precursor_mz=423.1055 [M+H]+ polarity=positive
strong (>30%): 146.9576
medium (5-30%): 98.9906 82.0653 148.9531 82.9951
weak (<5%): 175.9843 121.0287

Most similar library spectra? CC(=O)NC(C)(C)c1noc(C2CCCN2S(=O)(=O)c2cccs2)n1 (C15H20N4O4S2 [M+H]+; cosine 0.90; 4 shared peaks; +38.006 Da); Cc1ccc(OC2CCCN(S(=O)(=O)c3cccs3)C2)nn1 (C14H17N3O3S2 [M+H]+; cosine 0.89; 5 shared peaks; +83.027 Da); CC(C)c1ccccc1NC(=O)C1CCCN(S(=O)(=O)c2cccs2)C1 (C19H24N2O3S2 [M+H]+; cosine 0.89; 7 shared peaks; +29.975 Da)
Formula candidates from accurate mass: C13H28Cl2N4O3S2 (+0.6 ppm), C19H22N2O5S2 (+2.9 ppm), C15H16ClFN10S (+7.0 ppm), C19H17F3N4O2S (-10.0 ppm); 257 CHNOPSFCl formulas within 10 ppm
Composition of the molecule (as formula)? C19H22N2O5S2
Which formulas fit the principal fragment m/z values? 146.9576 C4H3O2S2+, 82.9951 C4H3S+, 82.0653 C5H8N+
Q: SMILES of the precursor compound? O=C(NCC1COc2ccccc2O1)C1CCN(S(=O)(=O)c2cccs2)CC1
MS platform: Bruker timsTOF Pro 2
Which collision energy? 60 eV
Collision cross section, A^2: 188.4
